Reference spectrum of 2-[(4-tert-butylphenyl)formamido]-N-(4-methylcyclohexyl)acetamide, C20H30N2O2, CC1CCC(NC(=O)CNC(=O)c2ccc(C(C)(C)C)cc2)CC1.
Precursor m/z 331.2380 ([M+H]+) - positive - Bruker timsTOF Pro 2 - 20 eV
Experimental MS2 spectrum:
114.1285 100 C7H16N+
161.0967 87 C11H13O+
218.1184 78 C13H16NO2+
331.2395 10 C20H31N2O2+
97.1022 6 C7H13+
190.1231 5 C12H16NO+
313.2287 4 C20H29N2O+
217.1341 2 C13H17N2O+
